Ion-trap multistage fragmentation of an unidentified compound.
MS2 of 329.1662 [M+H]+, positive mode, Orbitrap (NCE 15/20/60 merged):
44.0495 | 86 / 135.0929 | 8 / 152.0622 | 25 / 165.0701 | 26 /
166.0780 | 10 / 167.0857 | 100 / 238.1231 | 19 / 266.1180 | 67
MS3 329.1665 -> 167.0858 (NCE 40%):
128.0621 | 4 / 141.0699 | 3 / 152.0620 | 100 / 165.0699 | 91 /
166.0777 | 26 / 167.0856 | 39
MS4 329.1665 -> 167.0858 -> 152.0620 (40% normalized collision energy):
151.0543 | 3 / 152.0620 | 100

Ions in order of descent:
C19H22FN2O2+ -(C6H11FN2O2)-> C13H11+ -(CH3)-> C12H8+
Formula:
C19H21FN2O2
In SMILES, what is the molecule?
CC(NC(=O)C(c1ccccc1)c1ccccc1)C(=O)NCCF
